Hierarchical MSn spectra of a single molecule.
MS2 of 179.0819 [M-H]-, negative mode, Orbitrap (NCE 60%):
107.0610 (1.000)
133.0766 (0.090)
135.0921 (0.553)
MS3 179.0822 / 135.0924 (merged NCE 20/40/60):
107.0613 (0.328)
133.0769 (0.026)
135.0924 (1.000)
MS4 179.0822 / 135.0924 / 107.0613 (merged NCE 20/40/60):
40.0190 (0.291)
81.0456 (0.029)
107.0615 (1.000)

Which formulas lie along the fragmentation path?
C9H11N2O2-, minus CO2 gives C8H11N2-, minus C2H4 gives C6H7N2-
Formula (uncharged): C9H12N2O2
Tentative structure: [nH]1nc(CC(=O)O)c2c1CCCC2
So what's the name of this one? 2-(4,5,6,7-tetrahydro-1H-indazol-3-yl)acetic acid
